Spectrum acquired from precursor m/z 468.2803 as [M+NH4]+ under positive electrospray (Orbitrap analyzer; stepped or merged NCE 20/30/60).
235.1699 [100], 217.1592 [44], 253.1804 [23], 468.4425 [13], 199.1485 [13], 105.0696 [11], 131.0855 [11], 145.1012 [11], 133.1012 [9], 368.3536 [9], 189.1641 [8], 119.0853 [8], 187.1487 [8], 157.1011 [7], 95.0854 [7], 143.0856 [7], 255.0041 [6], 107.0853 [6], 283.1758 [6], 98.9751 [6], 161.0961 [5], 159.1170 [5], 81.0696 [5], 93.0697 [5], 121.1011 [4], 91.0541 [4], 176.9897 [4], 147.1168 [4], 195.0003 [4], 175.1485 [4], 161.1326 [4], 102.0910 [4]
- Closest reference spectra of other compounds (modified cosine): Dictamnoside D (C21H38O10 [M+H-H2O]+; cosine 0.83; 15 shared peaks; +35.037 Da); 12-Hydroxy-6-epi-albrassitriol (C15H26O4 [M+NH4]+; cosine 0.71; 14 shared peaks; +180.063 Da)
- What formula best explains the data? C21H38O10
- Formula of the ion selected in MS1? C21H42NO10+
- NP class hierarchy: Terpenoids / Sesquiterpenoids / Guaiane sesquiterpenoids
- Structure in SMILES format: C1(O)C(OC(C)(C)C2CCC(O)(CO)C3CC(O)C(C)(O)C3C2)OC(CO)C(O)C1O
- Name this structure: Atractyloside B
